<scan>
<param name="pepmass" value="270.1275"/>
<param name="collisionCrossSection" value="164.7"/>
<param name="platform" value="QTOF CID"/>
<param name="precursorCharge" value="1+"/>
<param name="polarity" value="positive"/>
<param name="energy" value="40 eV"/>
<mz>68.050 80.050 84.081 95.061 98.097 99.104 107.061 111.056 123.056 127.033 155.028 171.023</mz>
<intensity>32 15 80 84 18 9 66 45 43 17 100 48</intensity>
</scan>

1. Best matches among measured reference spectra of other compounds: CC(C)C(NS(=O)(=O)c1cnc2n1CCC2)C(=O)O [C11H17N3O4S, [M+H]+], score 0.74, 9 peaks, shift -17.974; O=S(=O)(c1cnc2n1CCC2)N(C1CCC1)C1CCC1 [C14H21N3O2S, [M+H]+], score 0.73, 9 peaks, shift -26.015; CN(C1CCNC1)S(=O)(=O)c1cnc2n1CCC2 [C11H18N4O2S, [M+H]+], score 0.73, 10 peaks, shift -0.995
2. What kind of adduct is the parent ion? [M+H]+
3. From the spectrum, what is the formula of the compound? C12H19N3O2S
4. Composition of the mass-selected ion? C12H20N3O2S+
5. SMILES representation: CC(C)C1(NS(=O)(=O)c2cnc3n2CCC3)CC1
